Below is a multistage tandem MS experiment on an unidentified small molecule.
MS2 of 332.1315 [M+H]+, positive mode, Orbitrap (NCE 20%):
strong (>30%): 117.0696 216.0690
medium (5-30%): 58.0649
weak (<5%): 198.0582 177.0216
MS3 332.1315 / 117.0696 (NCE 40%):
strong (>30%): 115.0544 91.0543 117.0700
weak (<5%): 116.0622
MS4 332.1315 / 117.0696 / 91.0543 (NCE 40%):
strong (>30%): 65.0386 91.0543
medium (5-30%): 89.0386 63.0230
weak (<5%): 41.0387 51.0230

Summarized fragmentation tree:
C18H22NO3S+, minus C9H13NO3S gives C9H9+, minus C2H2 gives C7H7+
Q: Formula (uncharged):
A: C18H21NO3S
Q: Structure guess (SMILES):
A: C=CCN(C(=O)CC1C=CS(=O)(=O)C1)C1CCc2ccccc21
